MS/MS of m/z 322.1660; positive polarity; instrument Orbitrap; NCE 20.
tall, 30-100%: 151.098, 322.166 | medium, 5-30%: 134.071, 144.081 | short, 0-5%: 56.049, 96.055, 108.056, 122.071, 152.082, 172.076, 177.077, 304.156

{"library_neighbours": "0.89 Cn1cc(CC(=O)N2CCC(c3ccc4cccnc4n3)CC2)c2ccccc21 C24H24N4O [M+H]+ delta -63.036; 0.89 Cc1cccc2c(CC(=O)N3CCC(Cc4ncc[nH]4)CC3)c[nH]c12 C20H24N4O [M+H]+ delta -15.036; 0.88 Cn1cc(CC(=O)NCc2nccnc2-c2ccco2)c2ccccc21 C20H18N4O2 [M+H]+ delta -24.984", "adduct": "[M+H]+", "neutral_mass": "321.1590", "formula": "C18H19N5O", "fragments": "151.098 C7H11N4+, 144.081 C10H10N+, 134.071 C7H8N3+", "groups": "amide; benzene ring; indole; pyrimidine", "smiles": "Cn1cc(CC(=O)N2CC(Nc3ncccn3)C2)c2ccccc21"}
